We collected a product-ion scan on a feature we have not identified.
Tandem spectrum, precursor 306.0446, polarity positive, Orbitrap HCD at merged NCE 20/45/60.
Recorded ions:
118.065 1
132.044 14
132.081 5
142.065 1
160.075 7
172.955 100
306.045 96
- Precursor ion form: [M+H]+
- State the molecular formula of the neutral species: C16H13Cl2NO
- Structural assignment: O=C(c1c(Cl)cccc1Cl)N1CCCc2ccccc21
- Title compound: 1-(2,6-dichlorobenzoyl)-1,2,3,4-tetrahydroquinoline
